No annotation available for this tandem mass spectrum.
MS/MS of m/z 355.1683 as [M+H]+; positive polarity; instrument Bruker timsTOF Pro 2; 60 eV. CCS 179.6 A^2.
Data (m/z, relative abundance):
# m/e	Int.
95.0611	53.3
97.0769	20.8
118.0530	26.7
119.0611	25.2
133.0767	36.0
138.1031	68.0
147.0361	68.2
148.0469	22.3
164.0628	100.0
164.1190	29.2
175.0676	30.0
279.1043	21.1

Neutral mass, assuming [M+H]+: 355.1683 - 1.0073 = 354.1610 Da.
formula_candidates=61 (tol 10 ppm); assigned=C18H19FN6O; error=+1.7 ppm; rdbe=12
Main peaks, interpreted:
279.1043 C16H12FN4+, loss of C2H8N2O
175.0676 C10H8FN2+, loss of C8H12N4O
164.0628 C8H7FN3+, loss of C10H13N3O
147.0361 C8H4FN2+, loss of C10H16N4O
138.1031 C7H12N3+, loss of C11H8FN3O
97.0769 C5H9N2+, loss of C13H11FN4O
Structural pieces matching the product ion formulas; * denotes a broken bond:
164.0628 *Nc1ncnc2cccc(F)c12
147.0361 *c1ncnc2cccc(F)c12
97.0769 *C(*)c1ccnn1C
Result: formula C18H19FN6O, SMILES CN1C(=O)CCC(Nc2ncnc3cccc(F)c23)C1c1ccnn1C
